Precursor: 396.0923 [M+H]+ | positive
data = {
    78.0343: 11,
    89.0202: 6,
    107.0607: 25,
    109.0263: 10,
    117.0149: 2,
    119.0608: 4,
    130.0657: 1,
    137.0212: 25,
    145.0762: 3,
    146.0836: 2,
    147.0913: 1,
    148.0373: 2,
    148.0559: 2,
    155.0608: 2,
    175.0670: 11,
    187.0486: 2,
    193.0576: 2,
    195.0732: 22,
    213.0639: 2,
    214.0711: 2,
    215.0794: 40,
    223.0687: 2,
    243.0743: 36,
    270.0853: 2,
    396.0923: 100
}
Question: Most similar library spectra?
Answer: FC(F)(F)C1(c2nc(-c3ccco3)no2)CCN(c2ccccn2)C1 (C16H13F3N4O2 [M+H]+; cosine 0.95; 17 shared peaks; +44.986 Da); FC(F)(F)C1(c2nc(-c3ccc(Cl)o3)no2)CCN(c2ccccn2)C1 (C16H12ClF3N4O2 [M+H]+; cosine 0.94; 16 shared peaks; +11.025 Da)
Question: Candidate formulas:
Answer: C16H12F3N5O4 (+2.2 ppm), C9H24Cl2N7O2PS (+5.9 ppm), C13H22ClF3NO5P (-6.6 ppm); 171 CHNOPSFCl formulas within 10 ppm
Question: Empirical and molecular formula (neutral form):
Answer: C16H12F3N5O4
Question: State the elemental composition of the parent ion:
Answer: C16H13F3N5O4+
Question: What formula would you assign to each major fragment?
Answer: 215.0794 C10H10F3N2+, 195.0732 C10H9F2N2+, 175.0670 C10H8FN2+, 107.0607 C6H7N2+, 78.0343 C5H4N+
Question: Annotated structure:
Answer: [N+](=O)([O-])c1ccc(-c2noc(C3(C(F)(F)F)CCN(c4ccccn4)C3)n2)o1
Question: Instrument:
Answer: Bruker timsTOF Pro 2
Question: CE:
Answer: 20/40/60 eV combined
Question: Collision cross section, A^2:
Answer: 177.9
